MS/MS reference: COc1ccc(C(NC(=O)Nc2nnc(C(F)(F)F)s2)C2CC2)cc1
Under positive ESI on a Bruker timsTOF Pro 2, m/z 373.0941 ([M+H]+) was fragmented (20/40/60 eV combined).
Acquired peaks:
peak_mz	height	label
70.065	8	C4H8N+
85.969	12
91.054	15	C7H7+
119.049	4	C8H7O+
121.066	33
129.069	6	C10H9+
130.077	3
131.051	8
134.052	3
134.060	12	C8H8NO+
145.063	2
146.074	15
149.085	12
161.097	94	C11H13O+
170.000	26	C3H3F3N3S+
175.976	3
178.123	100	C11H16NO+
195.980	56	C4HF3N3OS+
373.091	3	C15H16F3N4O2S+
